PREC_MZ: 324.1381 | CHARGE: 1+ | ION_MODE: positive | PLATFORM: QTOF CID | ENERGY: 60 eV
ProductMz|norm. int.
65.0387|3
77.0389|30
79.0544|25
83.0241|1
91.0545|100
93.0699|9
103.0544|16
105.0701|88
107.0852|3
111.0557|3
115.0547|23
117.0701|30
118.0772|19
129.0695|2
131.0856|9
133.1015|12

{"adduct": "[M+H]+", "formula": "C15H21N3O3S", "smiles": "Cc1noc(CCNS(=O)(=O)c2ccc(C(C)(C)C)cc2)n1", "name": "4-tert-butyl-N-[2-(3-methyl-1,2,4-oxadiazol-5-yl)ethyl]benzene-1-sulfonamide"}
